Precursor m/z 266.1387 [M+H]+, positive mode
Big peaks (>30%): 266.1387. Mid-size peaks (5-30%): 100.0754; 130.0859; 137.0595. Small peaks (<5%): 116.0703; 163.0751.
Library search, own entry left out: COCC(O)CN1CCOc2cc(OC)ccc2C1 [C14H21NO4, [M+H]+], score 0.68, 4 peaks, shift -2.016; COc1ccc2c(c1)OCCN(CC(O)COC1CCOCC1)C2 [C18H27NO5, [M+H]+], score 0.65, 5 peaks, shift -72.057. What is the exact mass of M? 265.1314. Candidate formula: C14H19NO4. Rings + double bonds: 6. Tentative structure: COc1ccc2c(c1)CC(CN1CC(O)C(O)C1)O2. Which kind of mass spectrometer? Orbitrap ID-X. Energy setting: NCE 20.
